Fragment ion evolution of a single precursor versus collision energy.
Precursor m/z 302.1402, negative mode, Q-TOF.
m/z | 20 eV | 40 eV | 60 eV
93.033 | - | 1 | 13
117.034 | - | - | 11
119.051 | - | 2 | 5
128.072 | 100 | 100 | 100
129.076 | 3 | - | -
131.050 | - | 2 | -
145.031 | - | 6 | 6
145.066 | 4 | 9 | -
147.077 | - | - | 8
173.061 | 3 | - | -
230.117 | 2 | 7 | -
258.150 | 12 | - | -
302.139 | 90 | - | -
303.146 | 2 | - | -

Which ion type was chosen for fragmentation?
[M-H]-
Annotate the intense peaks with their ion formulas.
258.150 C16H20NO2-, 128.072 C6H10NO2-, 117.034 C8H5O-
Identify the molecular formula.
C17H21NO4
2D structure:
O=C(O)C1CCCCN1C(=O)CC1CCOc2ccccc21
